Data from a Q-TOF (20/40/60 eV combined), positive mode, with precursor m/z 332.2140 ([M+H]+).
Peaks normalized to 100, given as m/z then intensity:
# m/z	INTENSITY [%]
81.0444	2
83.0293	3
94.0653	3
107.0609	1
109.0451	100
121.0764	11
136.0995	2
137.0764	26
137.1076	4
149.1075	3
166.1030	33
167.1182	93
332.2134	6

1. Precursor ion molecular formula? C19H27FN3O+
2. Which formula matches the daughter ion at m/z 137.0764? C9H10F+
3. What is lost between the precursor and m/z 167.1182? C10H12FN
4. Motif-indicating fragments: 109.0451 = fluorobenzyl
5. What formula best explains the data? C19H26FN3O
6. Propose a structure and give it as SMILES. C(C)n1nccc1C1OCCC1CNC(C)Cc1ccc(F)cc1
